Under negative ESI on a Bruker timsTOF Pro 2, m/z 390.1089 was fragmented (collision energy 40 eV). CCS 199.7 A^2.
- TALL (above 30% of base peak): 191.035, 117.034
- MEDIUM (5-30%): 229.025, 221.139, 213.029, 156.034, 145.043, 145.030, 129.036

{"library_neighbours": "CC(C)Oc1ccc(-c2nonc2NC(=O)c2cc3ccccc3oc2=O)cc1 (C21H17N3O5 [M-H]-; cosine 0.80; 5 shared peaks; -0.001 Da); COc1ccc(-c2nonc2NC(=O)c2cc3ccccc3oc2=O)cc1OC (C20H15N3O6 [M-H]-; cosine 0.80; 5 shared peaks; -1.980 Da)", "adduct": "[M-H]-", "formula": "C21H17N3O5", "rdbe": "15", "groups": "amide; benzene ring", "smiles": "c1(-c2nonc2NC(=O)c2cc3ccccc3oc2=O)ccc(OCCC)cc1", "name": "2-oxo-N-[4-(4-propoxyphenyl)-1,2,5-oxadiazol-3-yl]-2H-chromene-3-carboxamide"}
